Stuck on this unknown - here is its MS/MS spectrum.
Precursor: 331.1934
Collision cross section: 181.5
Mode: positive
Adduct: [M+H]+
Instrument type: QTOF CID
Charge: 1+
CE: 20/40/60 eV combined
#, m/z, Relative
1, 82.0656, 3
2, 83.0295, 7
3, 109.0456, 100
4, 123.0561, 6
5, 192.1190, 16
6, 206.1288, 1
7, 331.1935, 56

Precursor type [M+H]+; M(neutral) = 331.1934 - 1.0073 = 330.1861 Da.
Taking C18H23FN4O from the 30 candidates at 10 ppm (+1.6 ppm error, RDBE 9).
Peak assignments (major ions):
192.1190 C12H15FN+, loss of C6H9N3O
123.0561 C6H7N2O+, loss of C12H17FN2
109.0456 C7H6F+, loss of C11H18N4O; fluorobenzyl
Fragmentation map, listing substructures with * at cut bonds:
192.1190 *C1CCN(Cc2ccc(F)cc2)CC1
123.0561 *C(=O)c1cc(CC)n[nH]1
109.0456 *Cc1ccc(F)cc1
We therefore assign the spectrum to CCc1cc(C(=O)NC2CCN(Cc3ccc(F)cc3)CC2)[nH]n1, a compound of formula C18H23FN4O.
